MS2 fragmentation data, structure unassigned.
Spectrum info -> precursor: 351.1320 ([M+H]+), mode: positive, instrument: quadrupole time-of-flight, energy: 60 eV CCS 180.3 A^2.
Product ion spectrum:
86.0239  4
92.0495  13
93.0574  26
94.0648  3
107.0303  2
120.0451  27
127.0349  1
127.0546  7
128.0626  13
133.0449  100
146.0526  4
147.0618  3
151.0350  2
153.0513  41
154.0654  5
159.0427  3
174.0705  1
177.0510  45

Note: [M+H]+ assumed; M = 351.1320 - 1.0073 = 350.1247 Da.
formula_candidates=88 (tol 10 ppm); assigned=C18H17F3N2O2; error=+1.5 ppm; rdbe=10
Breaking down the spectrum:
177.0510 C11H7F2+, loss of C7H11FN2O2
154.0654 C11H8N+, loss of C7H10F3NO2
153.0513 C9H7F2+, loss of C9H11FN2O2
133.0449 C9H6F+, loss of C9H12F2N2O2
127.0546 C10H7+, loss of C8H11F3N2O2
93.0574 C6H7N+, loss of C12H11F3NO2
92.0495 C6H6N+, loss of C12H12F3NO2
86.0239 C3H4NO2+, loss of C15H14F3N
Bond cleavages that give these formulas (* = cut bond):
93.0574 *Cc1ccncc1
92.0495 *Cc1ccncc1
Record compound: 1-{4-hydroxy-2-[2-(trifluoromethyl)phenyl]pyrrolidin-1-yl}-2-(pyridin-4-yl)ethan-1-one [C18H17F3N2O2] O=C(Cc1ccncc1)N1CC(O)CC1c1ccccc1C(F)(F)F
